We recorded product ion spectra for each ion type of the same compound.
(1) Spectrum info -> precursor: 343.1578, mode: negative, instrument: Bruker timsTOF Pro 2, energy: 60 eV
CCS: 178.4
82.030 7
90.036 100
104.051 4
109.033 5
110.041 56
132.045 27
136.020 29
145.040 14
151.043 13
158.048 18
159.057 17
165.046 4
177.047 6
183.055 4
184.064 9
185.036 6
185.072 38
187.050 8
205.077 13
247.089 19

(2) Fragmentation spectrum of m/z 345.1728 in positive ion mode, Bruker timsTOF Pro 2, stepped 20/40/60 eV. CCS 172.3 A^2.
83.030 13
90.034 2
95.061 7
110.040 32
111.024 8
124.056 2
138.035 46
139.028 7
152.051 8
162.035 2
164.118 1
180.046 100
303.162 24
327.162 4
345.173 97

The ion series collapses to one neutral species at 344.1651 from 343.1578 as [M-H]-, 344.1655 from 345.1728 as [M+H]+.
Formula: C18H21FN4O2
Fragments: from the [M-H]- precursor, 247.089 C13H12FN2O2-; 185.072 C11H9N2O-; 136.020 C7H3FNO-; 132.045 C8H6NO-; 110.041 C6H5FN-
Smiles: CC(=O)Nc1ccc(F)c(C(=O)N2CCC(Cc3cnn(C)c3)C2)c1
Name: N-(4-fluoro-3-{3-[(1-methyl-1H-pyrazol-4-yl)methyl]pyrrolidine-1-carbonyl}phenyl)acetamide
